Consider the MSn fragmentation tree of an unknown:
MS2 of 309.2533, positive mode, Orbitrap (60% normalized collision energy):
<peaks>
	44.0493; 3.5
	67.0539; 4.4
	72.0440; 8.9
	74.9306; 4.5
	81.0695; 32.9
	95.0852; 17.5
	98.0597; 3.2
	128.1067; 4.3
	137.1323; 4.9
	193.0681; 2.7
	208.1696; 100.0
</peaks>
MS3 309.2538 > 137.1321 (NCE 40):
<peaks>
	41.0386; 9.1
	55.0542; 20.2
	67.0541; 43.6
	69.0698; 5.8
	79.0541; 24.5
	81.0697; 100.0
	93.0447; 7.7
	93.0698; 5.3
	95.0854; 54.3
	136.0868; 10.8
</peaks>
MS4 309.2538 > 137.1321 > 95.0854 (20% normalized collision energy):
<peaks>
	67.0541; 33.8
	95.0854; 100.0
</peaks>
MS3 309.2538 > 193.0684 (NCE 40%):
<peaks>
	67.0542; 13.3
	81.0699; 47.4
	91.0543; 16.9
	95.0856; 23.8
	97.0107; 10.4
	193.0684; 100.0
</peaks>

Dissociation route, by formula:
C18H33N2O2+ -(C8H16N2O2)-> C10H17+ -(C3H6)-> C7H11+
{"adduct": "[M+H]+", "formula": "C18H32N2O2", "smiles": "O=C(NCCN1CCC(O)CC1)C1CCCC2CCCCC21"}
